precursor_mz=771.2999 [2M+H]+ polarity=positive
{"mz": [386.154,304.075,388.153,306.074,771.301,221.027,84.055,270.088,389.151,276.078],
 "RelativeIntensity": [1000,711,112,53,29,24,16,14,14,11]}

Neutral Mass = 385.1460
Formula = C20H23N3O3S
Fragments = 304.075 C14H14N3O3S+
Smiles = Cc1c(O)ccc2c(CSc3nnc(C)n3C3CCCCC3)cc(=O)oc12
Instrument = Bruker timsTOF Pro 2
Collision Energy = 20/40/60 eV combined
Ccs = 268.4
